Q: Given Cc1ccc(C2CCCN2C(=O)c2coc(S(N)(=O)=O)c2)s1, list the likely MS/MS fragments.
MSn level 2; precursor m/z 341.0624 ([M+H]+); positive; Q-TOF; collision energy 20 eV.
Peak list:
117.0696, 3 / 151.0580, 63 "C9H11S+" / 153.0532, 3 /
173.9866, 100 "C5H4NO4S+" / 175.9824, 6 / 243.0444, 98 "C9H11N2O4S+" /
245.0390, 5 / 341.0644, 4 "C14H17N2O4S2+"
Ion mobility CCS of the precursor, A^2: 174.4
